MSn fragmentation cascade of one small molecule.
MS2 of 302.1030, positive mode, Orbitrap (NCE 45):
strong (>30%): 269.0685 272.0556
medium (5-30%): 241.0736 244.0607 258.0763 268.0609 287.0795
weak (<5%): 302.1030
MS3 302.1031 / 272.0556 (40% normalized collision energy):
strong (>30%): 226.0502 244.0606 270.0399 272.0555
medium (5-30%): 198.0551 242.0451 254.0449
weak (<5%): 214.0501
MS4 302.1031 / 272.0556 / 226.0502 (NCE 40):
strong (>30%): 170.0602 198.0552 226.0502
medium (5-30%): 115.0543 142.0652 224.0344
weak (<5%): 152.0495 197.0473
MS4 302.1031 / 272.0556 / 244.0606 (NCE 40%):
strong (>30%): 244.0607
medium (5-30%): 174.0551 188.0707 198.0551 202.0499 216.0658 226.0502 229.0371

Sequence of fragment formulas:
C16H16NO5+, minus C2H6 gives C14H10NO5+, minus CH2O2 gives C13H8NO3+
C16H16NO5+, minus C2H6 gives C14H10NO5+, minus CO gives C13H10NO4+
1. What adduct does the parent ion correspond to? [M+H]+
2. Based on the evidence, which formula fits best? C16H15NO5
3. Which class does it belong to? Quinolines and derivatives / Benzoquinolines
4. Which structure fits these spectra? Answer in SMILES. c1(O)cccc2c(=O)c3c(O)c(OC)c(OC)cc3n(C)c12
5. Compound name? 1,5-dihydroxy-2,3-dimethoxy-10-methyl-9-acridone
6. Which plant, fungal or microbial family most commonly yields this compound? Rutaceae
